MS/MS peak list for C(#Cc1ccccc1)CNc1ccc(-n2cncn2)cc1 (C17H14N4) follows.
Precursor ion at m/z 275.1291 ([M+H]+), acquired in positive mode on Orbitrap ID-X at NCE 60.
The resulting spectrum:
m/z,I(rel),annotation
79.0414,0.14,
82.0523,0.09,
105.0446,0.06,
106.0524,0.76,
107.0602,0.06,
115.0541,0.80,C9H7+
118.0524,0.29,
119.0602,0.17,
132.0556,0.36,
133.0633,1.00,
146.0712,0.44,C8H8N3+
160.0742,0.85,C8H8N4+
